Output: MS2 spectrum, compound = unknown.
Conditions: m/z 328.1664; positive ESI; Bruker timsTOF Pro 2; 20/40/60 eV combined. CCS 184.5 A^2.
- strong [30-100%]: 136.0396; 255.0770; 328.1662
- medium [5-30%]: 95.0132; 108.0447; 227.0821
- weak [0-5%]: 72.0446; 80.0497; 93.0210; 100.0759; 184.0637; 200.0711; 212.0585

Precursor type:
[M+H]+
Q: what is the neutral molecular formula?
C18H21N3O3
Structure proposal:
CCN(CC)C(=O)c1cccc(NC(=O)c2ccc(OC)nc2)c1
